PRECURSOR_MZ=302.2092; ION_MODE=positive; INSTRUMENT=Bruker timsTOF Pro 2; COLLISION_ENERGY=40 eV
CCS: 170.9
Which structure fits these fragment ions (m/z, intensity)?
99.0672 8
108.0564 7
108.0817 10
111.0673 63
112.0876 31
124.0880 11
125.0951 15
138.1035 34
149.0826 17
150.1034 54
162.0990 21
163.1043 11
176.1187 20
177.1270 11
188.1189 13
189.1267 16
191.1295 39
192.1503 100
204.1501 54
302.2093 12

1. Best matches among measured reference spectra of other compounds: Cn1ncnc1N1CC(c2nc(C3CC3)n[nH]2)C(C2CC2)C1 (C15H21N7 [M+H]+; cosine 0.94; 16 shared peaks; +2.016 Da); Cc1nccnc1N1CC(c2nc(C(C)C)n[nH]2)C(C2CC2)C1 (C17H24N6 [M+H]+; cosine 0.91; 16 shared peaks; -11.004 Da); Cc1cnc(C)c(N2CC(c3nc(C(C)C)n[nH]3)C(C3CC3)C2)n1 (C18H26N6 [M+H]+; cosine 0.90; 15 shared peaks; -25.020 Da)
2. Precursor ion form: [M+H]+
3. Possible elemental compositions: C17H26F3N (+0.6 ppm), C15H23N7 (+1.4 ppm), C14H27F4NO (-3.2 ppm), C9H25F2N7O2 (-6.2 ppm), C12H27N7S (-9.8 ppm); 9 CHNOPSFCl formulas within 10 ppm
4. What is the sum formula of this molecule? C15H23N7
5. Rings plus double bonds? 8
6. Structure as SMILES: CC(C)c1n[nH]c(C2CN(c3ncnn3C)CC2C2CC2)n1
